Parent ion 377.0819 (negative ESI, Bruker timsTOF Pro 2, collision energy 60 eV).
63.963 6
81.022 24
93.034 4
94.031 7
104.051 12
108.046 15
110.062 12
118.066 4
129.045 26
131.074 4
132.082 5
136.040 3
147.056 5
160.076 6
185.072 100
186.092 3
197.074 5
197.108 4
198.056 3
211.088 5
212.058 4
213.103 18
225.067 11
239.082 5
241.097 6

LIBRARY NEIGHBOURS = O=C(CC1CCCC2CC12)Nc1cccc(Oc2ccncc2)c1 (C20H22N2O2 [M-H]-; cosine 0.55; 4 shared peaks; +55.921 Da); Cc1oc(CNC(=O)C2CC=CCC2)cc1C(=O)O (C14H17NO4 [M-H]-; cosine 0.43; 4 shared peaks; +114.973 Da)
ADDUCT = [M-H]-
NEUTRAL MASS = 378.0886
FORMULA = C17H18N2O6S
PRECURSOR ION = C17H17N2O6S-
GROUPS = carboxylic acid, amide, aniline nitrogen, sulfonamide, benzene ring, furan
SMILES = Cc1oc(CNC(=O)c2ccc(N3CCCS3(=O)=O)cc2)cc1C(=O)O
